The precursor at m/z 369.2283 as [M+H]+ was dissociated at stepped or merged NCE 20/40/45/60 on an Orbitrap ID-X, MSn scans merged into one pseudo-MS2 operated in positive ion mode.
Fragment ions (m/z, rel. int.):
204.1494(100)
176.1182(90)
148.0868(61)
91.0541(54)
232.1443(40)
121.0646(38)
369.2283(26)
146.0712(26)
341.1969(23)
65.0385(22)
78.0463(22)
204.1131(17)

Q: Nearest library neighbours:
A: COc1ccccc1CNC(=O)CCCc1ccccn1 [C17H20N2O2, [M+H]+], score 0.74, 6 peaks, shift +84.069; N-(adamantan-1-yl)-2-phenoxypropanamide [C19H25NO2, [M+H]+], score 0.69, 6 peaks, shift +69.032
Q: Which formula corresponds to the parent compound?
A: C21H28N4O2
Q: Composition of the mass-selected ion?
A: C21H29N4O2+
Q: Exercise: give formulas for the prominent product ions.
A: 232.1443 C13H18N3O+; 204.1494 C12H18N3+; 176.1182 C10H14N3+; 148.0868 C8H10N3+; 91.0541 C7H7+
Q: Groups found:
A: amide; methoxy; benzene ring; pyrimidine
Q: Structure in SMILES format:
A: CCN(CC)c1ncc2c(n1)CCC(C(=O)NCc1cccc(OC)c1)C2
Q: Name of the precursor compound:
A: 2-(DIETHYLAMINO)-N-[(3-METHOXYPHENYL)METHYL]-5,6,7,8-TETRAHYDROQUINAZOLINE-6-CARBOXAMIDE
